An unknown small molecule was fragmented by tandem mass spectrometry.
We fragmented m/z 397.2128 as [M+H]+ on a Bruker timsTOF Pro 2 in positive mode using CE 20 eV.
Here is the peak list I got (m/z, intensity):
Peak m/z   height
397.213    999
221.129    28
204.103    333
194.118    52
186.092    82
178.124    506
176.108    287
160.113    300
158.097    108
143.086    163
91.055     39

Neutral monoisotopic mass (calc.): 396.2049. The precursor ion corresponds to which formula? C23H29N2O4+. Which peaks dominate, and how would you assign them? 204.103 C12H14NO2+; 178.124 C11H16NO+; 160.113 C11H14N+. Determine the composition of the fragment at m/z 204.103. C12H14NO2+. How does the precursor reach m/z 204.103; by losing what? C11H15NO2. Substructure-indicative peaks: 91.055 = benzyl/tropylium. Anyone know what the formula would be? C23H28N2O4. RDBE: 11. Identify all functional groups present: carboxylic acid, alcohol, urea, benzene ring, pyrrolidine. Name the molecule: 4-{[3-(hydroxymethyl)-3-phenylpyrrolidine-1-carbonyl]amino}-5-phenylpentanoic acid. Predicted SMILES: C1N(C(=O)NC(CCC(=O)O)Cc2ccccc2)CCC1(CO)c1ccccc1.
